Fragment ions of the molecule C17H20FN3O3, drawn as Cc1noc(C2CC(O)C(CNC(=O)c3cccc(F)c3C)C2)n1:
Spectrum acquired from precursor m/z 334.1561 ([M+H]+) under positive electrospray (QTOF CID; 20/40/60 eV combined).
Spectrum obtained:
#Product m/z	abundance
83.0303	0.07
109.0458	0.50
137.0407	1.00
163.0874	0.06
180.1134	0.03
316.1462	0.18
334.1567	0.07
